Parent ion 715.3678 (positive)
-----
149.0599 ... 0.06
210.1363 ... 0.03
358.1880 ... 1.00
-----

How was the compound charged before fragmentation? [2M+H]+
Neutral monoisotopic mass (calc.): 357.1801
So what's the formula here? C18H23N5O3
Which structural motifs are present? amide, secondary amine, benzene ring, piperidine
Candidate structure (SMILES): Cc1c(C(=O)NC(C)c2ccc3c(c2)OCO3)nnn1C1CCNCC1
Compound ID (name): N-[1-(1,3-dioxaindan-5-yl)ethyl]-5-methyl-1-(piperidin-4-yl)-1H-1,2,3-triazole-4-carboxamide
Which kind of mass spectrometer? Bruker timsTOF Pro 2
Which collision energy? 20 eV
CCS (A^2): 273.2
